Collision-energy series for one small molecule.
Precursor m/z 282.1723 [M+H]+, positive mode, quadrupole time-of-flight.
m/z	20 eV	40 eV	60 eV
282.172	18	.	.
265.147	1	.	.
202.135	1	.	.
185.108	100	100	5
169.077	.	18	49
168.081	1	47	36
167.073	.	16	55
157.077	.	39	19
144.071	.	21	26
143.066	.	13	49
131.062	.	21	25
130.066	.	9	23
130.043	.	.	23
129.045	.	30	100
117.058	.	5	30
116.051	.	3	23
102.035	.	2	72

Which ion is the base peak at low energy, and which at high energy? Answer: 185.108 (C12H13N2+) and 129.045 (C8H5N2+), respectively.
Composition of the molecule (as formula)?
C16H19N5
Annotation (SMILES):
N#Cc1ccccc1N1CCCC(NCc2cc[nH]n2)C1
Can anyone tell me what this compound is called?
2-(3-{[(1H-pyrazol-3-yl)methyl]amino}piperidin-1-yl)benzonitrile
